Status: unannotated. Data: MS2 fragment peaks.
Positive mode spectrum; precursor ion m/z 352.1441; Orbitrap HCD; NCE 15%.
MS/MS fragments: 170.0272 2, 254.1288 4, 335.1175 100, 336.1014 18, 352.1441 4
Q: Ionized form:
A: [M+NH4]+
Q: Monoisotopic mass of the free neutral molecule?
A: 334.1100
Q: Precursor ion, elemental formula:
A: C15H22N5O3S+
Q: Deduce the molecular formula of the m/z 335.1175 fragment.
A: C15H19N4O3S+
Q: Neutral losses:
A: H3N (ammonia from the adduct) to 335.1175
Q: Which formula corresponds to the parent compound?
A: C15H18N4O3S
Q: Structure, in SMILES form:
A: CCC(C#N)(CC)c1nc(Cc2cccc(S(N)(=O)=O)c2)no1
